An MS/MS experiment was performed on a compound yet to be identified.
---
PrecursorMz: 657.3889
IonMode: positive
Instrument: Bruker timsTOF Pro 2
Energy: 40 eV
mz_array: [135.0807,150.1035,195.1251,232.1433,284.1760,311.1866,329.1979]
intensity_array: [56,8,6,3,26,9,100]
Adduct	[2M+H]+
Formula	C18H24N4O2
Smiles	COc1cc(CNC2CCCN(c3ccn(C)n3)C2=O)ccc1C
